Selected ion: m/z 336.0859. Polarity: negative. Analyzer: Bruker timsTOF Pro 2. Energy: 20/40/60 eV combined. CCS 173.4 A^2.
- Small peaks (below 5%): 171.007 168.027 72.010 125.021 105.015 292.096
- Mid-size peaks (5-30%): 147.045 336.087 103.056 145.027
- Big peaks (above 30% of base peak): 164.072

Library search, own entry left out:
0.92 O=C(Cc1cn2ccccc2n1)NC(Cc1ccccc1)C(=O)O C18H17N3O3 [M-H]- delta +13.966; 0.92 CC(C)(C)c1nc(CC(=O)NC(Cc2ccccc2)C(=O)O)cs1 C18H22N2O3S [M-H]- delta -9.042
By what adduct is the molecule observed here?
[M-H]-
Formula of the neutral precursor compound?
C17H14F3NO3
How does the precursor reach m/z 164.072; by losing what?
C8H3F3O
Deduced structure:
O=C(Cc1cc(F)c(F)cc1F)NC(Cc1ccccc1)C(=O)O
